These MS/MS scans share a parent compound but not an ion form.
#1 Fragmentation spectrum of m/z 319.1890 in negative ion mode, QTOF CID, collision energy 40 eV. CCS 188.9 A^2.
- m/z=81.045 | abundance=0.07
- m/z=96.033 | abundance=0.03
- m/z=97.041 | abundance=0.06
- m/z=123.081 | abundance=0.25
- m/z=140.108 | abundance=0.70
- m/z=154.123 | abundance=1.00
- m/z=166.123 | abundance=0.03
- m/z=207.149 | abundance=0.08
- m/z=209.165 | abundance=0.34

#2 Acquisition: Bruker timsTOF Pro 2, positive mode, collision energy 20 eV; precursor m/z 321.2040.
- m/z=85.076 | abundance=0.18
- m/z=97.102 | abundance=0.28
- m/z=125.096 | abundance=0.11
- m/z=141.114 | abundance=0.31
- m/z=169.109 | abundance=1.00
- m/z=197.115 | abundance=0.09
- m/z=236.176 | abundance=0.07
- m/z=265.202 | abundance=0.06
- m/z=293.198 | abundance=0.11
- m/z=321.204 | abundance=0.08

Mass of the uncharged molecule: 320.1963 from 319.1890 as [M-H]-; 320.1967 from 321.2040 as [M+H]+.
{"formula": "C15H24N6O2", "fragments": "from the [M-H]- precursor, 209.165 C12H21N2O-; 207.149 C12H19N2O-; 154.123 C9H16NO-; 140.108 C8H14NO-; 123.081 C8H11O-", "smiles": "O=C(CC1CCCCC1)N1CCN(C(=O)Cn2cnnn2)CC1"}
